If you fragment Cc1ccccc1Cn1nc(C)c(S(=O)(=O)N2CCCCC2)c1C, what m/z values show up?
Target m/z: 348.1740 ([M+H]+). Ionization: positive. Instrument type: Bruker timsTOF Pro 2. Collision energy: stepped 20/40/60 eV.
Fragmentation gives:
TALL [> 30 %]: 105.0710 [C8H9+]
MEDIUM [5–30 %]: 77.0399 [C6H5+],79.0557 [C6H7+],103.0555 [C8H7+],348.1750 [C18H26N3O2S+]
SHORT [≤ 5 %]: 242.0966
